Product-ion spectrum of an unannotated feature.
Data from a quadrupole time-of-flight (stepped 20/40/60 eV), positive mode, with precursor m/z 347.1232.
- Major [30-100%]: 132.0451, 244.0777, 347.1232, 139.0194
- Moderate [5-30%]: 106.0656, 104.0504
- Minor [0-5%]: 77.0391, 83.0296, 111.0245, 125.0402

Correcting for [M+H]+, the parent compound comes out at 347.1232 - 1.0073 = 346.1159 Da.
Elemental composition C18H19FN2O2S (+2.3 ppm, RDBE 10), picked from 89 formulas within 10 ppm.
Annotated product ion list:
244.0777 C14H11FNO2+, loss of C4H9NS
139.0194 C7H4FO2+, loss of C11H16N2S
106.0656 C7H8N+, loss of C11H12FNO2S
77.0391 C6H5+, loss of C12H15FN2O2S; phenyl
Annotated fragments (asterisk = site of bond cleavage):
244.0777 *Cc1ccccc1NC(=O)c1ccc(O)cc1F
139.0194 *C(=O)c1ccc(O)cc1F
106.0656 *Cc1ccccc1N*
77.0391 *c1ccccc1*
Spectrum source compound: O=C(Nc1ccccc1CN1CCSCC1)c1ccc(O)cc1F, C18H19FN2O2S.
